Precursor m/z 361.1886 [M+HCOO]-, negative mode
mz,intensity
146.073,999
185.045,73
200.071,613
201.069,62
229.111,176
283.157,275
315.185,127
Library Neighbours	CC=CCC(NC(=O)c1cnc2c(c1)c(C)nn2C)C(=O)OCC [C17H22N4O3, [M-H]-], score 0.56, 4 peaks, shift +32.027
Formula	C17H24N4O2
Precursor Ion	C18H25N4O4-
Neutral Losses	CH2O2 (formic acid from the adduct) to 315.185
Smiles	COC1C(C)C(NC(=O)c2cnc3c(c2)c(C)nn3C)C1(C)C
Instrument	Bruker timsTOF Pro 2
Collision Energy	40 eV
Ccs	190.0
